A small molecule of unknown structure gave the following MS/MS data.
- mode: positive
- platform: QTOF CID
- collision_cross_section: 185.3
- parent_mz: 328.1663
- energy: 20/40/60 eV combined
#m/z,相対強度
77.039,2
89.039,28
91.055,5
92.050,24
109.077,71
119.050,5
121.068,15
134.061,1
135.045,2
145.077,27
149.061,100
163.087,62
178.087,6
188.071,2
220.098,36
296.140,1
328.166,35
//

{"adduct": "[M+H]+", "neutral_mass": "327.1583", "precursor_ion": "C18H22N3O3+", "diagnostic_ions": "91.055 = benzyl/tropylium", "formula": "C18H21N3O3", "rdbe": "10", "smiles": "COCc1cccc(C(=O)NCCC(=O)Nc2ccc(C)cn2)c1", "name": "3-{[3-(methoxymethyl)phenyl]formamido}-N-(5-methylpyridin-2-yl)propanamide"}
